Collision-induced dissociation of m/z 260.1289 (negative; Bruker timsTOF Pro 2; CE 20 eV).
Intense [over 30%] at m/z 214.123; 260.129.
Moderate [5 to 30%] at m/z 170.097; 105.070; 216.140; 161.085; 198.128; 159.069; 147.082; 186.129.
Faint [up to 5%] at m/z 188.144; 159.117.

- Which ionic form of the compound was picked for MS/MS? [M-H]-
- What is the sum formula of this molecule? C15H19NO3
- Which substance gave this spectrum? 2-[N-(cyclopropylmethyl)-1-(4-ethylphenyl)formamido]acetic acid
- Structure, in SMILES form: CCc1ccc(C(=O)N(CC(=O)O)CC2CC2)cc1
